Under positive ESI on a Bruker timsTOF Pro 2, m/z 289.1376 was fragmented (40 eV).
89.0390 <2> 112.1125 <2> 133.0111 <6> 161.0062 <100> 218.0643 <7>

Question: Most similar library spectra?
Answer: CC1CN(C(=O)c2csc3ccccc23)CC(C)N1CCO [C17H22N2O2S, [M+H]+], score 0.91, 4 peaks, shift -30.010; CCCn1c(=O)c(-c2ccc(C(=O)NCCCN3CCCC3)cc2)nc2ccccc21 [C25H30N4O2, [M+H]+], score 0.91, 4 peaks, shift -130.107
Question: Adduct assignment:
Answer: [M+H]+
Question: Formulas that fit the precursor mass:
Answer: C13H21FN2O2S (-1.6 ppm), C16H20N2OS (+2.4 ppm), C8H17ClN10 (-8.0 ppm), C10H20ClF3N4 (-8.8 ppm); 29 CHNOPSFCl formulas within 10 ppm
Question: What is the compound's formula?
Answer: C16H20N2OS
Question: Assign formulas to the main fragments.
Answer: 218.0643 C12H12NOS+; 161.0062 C9H5OS+; 133.0111 C8H5S+
Question: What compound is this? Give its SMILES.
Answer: CC(CNC(=O)c1cc2ccccc2s1)N1CCCC1
